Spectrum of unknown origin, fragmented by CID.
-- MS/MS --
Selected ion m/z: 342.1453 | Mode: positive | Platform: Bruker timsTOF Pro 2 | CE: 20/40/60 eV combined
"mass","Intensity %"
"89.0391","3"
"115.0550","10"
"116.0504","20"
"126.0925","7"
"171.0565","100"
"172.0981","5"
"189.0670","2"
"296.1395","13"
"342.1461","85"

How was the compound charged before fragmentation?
[M+H]+
Uncharged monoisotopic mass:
341.1376
State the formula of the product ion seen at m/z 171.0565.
C10H7N2O+
What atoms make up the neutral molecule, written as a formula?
C18H19N3O4
Structural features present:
carboxylic acid, amide, benzene ring, pyrrolidine, pyrazole
2D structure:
O=C(c1cc(-c2ccccc2)[nH]n1)N1CC2COCCC2(C(=O)O)C1
So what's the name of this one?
(3aS,7aS)-2-(5-phenyl-1H-pyrazole-3-carbonyl)-octahydropyrano[3,4-c]pyrrole-7a-carboxylic acid
